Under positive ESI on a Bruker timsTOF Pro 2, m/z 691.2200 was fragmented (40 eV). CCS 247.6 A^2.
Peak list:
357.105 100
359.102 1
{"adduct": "[2M+Na]+", "formula": "C17H19FN2O2S", "rdbe": "9"}
